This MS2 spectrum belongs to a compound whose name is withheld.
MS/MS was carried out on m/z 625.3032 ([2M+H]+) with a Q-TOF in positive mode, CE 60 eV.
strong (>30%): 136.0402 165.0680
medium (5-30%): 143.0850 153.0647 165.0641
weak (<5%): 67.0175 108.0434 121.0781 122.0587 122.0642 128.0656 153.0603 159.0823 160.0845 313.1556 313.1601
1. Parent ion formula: C36H41N4O6+
2. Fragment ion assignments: 313.1556 C18H21N2O3+; 165.0641 C8H9N2O2+; 159.0823 C11H11O+; 153.0647 C7H9N2O2+; 143.0850 C11H11+; 136.0402 C7H6NO2+; 122.0587 C7H8NO+
3. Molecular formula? C18H20N2O3
4. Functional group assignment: amide, benzene ring, pyridine
5. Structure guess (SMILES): Cc1cc(C(=O)NCC2CCOC2c2ccccc2)cc(O)n1
6. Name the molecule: 2-hydroxy-6-methyl-N-{[(2R,3S)-2-phenyloxolan-3-yl]methyl}pyridine-4-carboxamide
